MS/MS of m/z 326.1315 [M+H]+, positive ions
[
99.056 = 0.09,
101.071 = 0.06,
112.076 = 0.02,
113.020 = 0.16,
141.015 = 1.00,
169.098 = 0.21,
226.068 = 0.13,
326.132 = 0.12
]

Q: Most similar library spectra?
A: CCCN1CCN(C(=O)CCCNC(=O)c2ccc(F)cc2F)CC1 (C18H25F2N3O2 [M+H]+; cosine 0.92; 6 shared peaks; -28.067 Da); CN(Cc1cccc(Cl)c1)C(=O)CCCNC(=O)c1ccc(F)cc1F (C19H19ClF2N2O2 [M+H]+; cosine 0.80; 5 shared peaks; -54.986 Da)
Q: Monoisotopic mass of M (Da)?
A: 325.1238
Q: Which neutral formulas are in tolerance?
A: C15H17F2N3O3 (+1.3 ppm), C12H24ClN3O3S (+4.7 ppm), C23H16FN (-7.5 ppm), C21H15N3O (+8.3 ppm); 47 CHNOPSFCl formulas within 10 ppm
Q: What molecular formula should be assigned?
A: C15H17F2N3O3
Q: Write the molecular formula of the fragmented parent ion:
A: C15H18F2N3O3+
Q: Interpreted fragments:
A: 226.068 C11H10F2NO2+, 141.015 C7H3F2O+, 113.020 C6H3F2+, 101.071 C4H9N2O+, 99.056 C4H7N2O+
Q: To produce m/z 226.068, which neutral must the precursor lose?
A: C4H8N2O
Q: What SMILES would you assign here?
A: O=C1CN(C(=O)CCCNC(=O)c2ccc(F)cc2F)CCN1
Q: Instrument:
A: Bruker timsTOF Pro 2
Q: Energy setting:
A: 20/40/60 eV combined
Q: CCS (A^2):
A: 175.6
